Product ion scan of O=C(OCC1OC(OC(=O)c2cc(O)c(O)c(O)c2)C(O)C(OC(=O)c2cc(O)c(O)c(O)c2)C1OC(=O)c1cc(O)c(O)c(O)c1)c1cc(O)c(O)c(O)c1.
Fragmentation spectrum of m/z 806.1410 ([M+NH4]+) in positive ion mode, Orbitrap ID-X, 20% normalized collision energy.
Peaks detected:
# S (30-100%)
153.0184
# M (5-30%)
261.0403, 279.0514, 449.0740
# W (0-5%)
233.0457, 619.0946
